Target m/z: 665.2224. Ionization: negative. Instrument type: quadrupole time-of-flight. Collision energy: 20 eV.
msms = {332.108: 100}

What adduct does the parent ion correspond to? [2M-H]-. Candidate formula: C16H19N3O3S.
